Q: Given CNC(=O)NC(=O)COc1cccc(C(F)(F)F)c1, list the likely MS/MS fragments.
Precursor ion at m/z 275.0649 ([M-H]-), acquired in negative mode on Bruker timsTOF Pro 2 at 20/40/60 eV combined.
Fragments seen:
strong (>30%): 161.0226 160.0384
medium (5-30%): 218.0434 121.0100
weak (<5%): 141.0153 120.0254 73.0093
CCS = 159.9
